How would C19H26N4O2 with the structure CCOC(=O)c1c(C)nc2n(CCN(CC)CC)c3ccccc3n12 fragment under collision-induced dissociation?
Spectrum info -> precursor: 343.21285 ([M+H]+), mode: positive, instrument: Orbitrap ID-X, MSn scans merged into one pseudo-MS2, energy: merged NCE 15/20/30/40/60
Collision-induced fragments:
strong (>30%): 44.04942 [C2H6N+] 100.11171 [C6H14N+] 343.21238 [C19H27N4O2+]
medium (5-30%): 72.08052 [C4H10N+]
